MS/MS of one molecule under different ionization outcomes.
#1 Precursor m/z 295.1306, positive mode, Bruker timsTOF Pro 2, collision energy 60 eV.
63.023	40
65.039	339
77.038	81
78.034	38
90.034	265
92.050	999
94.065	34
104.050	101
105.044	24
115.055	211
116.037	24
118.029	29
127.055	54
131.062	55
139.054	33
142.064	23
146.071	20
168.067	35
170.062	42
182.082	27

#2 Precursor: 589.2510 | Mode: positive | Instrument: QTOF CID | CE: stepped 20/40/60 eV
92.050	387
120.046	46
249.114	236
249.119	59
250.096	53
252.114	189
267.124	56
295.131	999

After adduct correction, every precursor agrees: 294.1233 from 295.1306 as [M+H]+, 294.1219 from 589.2510 as [2M+H]+.
Elemental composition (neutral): C15H14N6O. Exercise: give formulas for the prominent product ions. from the [2M+H]+ precursor, 295.131 C15H15N6O+; 92.050 C6H6N+. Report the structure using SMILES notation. N(C(=O)c1cccc(C)n1)c1cccc(-n2nnnc2C)c1.
